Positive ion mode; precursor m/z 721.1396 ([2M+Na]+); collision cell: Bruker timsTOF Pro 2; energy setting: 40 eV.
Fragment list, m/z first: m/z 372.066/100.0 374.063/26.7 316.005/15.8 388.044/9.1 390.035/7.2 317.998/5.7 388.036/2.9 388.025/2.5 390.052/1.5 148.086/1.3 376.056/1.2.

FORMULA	C15H16ClN5OS
GROUPS	thioether; benzene ring; aryl chloride
SMILES	c1ccc(-c2nnc(CSc3nncn3C(C)(C)C)o2)cc1Cl
